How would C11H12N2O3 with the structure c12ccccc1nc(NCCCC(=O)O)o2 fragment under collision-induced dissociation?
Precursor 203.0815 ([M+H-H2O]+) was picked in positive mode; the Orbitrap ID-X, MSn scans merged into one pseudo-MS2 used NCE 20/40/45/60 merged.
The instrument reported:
41.0385 (50, C3H5+), 44.0131 (29), 65.0385 (286), 69.0331 (220, C4H5O+), 80.0494 (31), 92.0494 (25, C6H6N+), 93.0334 (72), 93.0446 (35), 111.0438 (37), 135.0551 (641, C7H7N2O+), 147.0550 (141, C8H7N2O+), 175.0864 (81, C10H11N2O+), 185.0708 (429, C11H9N2O+), 203.0814 (999, C11H11N2O2+)
